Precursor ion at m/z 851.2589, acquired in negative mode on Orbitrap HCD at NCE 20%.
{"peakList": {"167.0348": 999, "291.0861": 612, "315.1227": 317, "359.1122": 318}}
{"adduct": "[M-H]-", "formula": "C39H48O21", "fragments": "359.1122 C19H19O7-; 315.1227 C18H19O5-; 291.0861 C15H15O6-; 167.0348 C8H7O4-", "class": "Hydrolyzable tannins", "groups": "ester; phenol; alcohol; methoxy; glycoside; benzene ring", "smiles": "COC(=O)C1=COC(OC2OC(CO)C(O)C(O)C2O)C(=CCOC(=O)c2ccc(OC3OC(CO)C(O)C(O)C3O)c(OC)c2)C1CC(=O)OCCc1ccc(O)cc1"}
